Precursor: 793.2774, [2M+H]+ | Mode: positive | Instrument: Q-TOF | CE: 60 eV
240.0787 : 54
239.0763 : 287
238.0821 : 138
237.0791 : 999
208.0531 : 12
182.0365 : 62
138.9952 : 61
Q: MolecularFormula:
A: C21H21ClN4O2
Q: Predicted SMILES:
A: Cc1ccccc1-c1nnc(CN2CCN(C(=O)c3cccc(Cl)c3)CC2)o1
